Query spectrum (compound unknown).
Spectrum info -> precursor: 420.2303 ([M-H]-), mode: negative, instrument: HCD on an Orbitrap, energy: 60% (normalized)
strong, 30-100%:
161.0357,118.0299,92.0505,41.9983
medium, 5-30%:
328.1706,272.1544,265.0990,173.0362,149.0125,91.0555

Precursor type [M-H]-; M(neutral) = 420.2303 + 1.0073 = 421.2376 Da.
Q: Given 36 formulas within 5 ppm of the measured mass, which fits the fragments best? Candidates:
C22H32FN3O4 -0.3 ppm, 92%
C25H31N3O3 +2.5 ppm, 100%
C21H35F3NO2P +4.3 ppm, 92%
C20H32ClN7O +4.5 ppm, 97%
C19H32N7O2P +4.9 ppm, 89%
Fragment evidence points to C25H31N3O3; deviation +2.5 ppm, 12 rings plus double bonds.
Assigned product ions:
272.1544 C16H20N2O2-, loss of C9H10NO
265.0990 C16H13N2O2-, loss of C9H17NO
173.0362 C9H5N2O2-, loss of C16H25NO
161.0357 C8H5N2O2-, loss of C17H25NO
118.0299 C7H4NO-, loss of C18H26N2O2
92.0505 C6H6N-, loss of C19H24N2O3
91.0555 C7H7-, loss of C18H23N3O3
41.9983 CNO-, loss of C24H30N2O2; cyanate
Annotation: O=C(NCCc1ccccc1)c1ccc(NC(=O)N2CCC(C3CCOCC3)C2)cc1, C25H31N3O3
Remember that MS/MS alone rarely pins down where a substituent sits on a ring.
